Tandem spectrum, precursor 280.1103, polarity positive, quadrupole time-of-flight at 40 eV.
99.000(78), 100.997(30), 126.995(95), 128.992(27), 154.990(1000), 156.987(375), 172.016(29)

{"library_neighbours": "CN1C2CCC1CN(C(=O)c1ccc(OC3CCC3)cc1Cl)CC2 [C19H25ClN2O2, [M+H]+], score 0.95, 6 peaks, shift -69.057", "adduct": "[M+H-H2O]+", "formula": "C15H20ClNO3", "fragments": "154.990 C7H4ClO2+; 126.995 C6H4ClO+; 99.000 C5H4Cl+", "smiles": "CC(C)Oc1ccc(C(=O)NC2CC(C)(O)C2)c(Cl)c1"}
